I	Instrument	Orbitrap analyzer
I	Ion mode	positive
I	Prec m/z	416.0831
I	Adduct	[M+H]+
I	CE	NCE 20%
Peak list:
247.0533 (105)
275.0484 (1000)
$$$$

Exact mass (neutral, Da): 415.0757. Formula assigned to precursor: C20H19ClN3O3S+. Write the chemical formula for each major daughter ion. 275.0484 C13H11N2O3S+; 247.0533 C12H11N2O2S+. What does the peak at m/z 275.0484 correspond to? C13H11N2O3S+. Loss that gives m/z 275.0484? C7H8ClN. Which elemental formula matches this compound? C20H18ClN3O3S. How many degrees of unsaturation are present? 13. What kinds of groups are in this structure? amide; methoxy; thioether; benzene ring; aryl chloride. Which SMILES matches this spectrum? c1cccc(Cl)c1CNC(=O)CSc1nccn(-c2ccc(OC)cc2)c1=O.
